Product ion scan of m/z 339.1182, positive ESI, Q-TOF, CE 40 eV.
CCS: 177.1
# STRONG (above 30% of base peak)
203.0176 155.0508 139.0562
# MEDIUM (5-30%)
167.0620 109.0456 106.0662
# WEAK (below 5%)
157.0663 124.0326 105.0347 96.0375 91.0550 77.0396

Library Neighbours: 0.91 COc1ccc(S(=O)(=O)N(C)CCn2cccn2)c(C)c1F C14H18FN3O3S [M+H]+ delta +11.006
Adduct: [M+H]+
Neutral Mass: 338.1100
Formula: C16H19FN2O3S
Smiles: COc1ccc(S(=O)(=O)N(C)CCc2ccncc2)c(C)c1F
